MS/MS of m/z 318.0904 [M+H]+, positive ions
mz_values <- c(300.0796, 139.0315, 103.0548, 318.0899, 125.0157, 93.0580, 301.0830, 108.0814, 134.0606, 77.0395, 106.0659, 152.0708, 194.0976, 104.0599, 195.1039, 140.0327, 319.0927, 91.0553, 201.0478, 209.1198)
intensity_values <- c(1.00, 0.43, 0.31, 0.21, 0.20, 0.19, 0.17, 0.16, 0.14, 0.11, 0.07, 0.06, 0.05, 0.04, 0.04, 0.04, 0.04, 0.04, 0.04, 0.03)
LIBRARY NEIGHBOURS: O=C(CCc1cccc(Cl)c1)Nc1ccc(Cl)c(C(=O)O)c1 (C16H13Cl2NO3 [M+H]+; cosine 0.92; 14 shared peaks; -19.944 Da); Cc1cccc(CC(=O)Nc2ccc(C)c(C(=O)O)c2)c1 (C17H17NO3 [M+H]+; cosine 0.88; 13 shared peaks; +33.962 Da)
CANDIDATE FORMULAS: C8H21ClN5O2PS (-3.4 ppm), C17H16ClNO3 (+4.0 ppm), C12H25Cl2NS2 (+8.1 ppm), C10H21FNO5PS (-9.7 ppm); 60 CHNOPSFCl formulas within 10 ppm
FORMULA: C17H16ClNO3
NEUTRAL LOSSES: H2O (water) to 300.0796
DIAGNOSTIC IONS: 125.0157 = chlorobenzyl; 91.0553 = benzyl/tropylium; 77.0395 = phenyl
SMILES: Cc1ccc(C(=O)O)cc1NC(=O)CCc1cccc(Cl)c1
NAME: 3-[3-(3-chlorophenyl)propanamido]-4-methylbenzoic acid
INSTRUMENT: Bruker timsTOF Pro 2
COLLISION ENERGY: stepped 20/40/60 eV
CCS: 174.4
